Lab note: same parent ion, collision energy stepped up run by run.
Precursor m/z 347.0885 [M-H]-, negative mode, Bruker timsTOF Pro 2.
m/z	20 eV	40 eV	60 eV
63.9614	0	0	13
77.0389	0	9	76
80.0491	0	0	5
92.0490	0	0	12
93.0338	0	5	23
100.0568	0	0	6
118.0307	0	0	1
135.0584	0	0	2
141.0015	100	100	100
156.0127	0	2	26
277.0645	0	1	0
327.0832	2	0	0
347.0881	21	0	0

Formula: C14H18F2N2O4S
Smiles: O=C(CNS(=O)(=O)c1ccccc1)N1CCC(F)(F)C(CO)C1
